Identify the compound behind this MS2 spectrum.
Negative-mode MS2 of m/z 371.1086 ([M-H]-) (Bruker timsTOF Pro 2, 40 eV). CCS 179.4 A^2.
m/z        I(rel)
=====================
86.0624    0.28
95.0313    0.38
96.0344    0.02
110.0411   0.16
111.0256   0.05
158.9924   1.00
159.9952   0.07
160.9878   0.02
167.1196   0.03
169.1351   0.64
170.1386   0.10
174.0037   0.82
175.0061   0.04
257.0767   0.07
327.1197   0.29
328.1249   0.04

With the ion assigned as [M-H]-, the free molecule has mass 371.1086 + 1.0073 = 372.1159.
130 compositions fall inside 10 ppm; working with C16H21FN2O5S (+1.0 ppm; RDBE 7).
Candidate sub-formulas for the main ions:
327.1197 C15H20FN2O3S-, loss of carbon dioxide (CO2)
174.0037 C6H5FNO2S-, loss of C10H15NO3
169.1351 C9H17N2O-, loss of C7H3FO4S
158.9924 C6H4FO2S-, loss of C10H16N2O3
95.0313 C6H4F-, loss of C10H16N2O5S
The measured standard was 3-fluoro-5-{[3-(2-methylpropanamido)piperidin-1-yl]sulfonyl}benzoic acid (C16H21FN2O5S), SMILES CC(C)C(=O)NC1CCCN(S(=O)(=O)c2cc(F)cc(C(=O)O)c2)C1.
